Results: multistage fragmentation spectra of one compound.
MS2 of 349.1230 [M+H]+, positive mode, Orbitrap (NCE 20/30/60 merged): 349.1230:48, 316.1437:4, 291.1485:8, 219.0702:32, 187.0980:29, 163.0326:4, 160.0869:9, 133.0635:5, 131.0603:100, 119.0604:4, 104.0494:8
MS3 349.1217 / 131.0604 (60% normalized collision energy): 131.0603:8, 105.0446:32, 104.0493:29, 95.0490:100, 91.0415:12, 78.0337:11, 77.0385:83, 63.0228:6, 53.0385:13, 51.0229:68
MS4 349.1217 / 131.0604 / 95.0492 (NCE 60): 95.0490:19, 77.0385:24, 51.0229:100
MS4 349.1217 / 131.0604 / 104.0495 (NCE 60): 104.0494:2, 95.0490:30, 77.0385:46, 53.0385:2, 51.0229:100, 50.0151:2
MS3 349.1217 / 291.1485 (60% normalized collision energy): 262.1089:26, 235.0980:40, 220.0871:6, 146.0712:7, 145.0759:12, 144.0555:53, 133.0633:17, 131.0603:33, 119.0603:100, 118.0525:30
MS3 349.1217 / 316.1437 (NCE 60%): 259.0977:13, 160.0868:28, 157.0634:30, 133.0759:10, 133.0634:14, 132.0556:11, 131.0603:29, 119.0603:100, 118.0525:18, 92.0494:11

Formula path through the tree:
C18H17N6S+, minus C10H10N4S gives C8H7N2+, minus CHN gives C7H6N+
C18H17N6S+, minus HS gives C18H16N6+
Q: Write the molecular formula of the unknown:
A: C18H16N6S
Q: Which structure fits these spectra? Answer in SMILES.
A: CCn1c2ccccc2n2c(SCc3nc4ccccc4[nH]3)nnc12
Q: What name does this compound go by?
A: 1H-benzimidazol-2-ylmethyl 9-ethyl-9H-[1,2,4]triazolo[4,3-a]benzimidazol-3-yl sulfide
